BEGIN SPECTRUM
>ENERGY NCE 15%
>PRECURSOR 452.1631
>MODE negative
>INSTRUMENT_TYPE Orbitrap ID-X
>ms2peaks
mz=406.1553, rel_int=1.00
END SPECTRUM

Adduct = [M+HCOO]-
Candidate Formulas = C23H22FN3O3 (+0.9 ppm), C16H28ClFN5O2P (-1.0 ppm), C18H25F4N3OS (-1.3 ppm), C12H30N3O10P (-4.9 ppm); 64 CHNOPSFCl formulas within 5 ppm
Formula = C23H22FN3O3
Precursor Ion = C24H23FN3O5-
Fragments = 406.1553 C23H21FN3O3-
Neutral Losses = CH2O2 (formic acid from the adduct) to 406.1553
Groups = amide; methoxy; benzene ring; indole; aryl fluoride
Smiles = COc1cc(CCC(=O)NCC(c2ccc(F)cc2)c2c[nH]c3ccccc23)on1
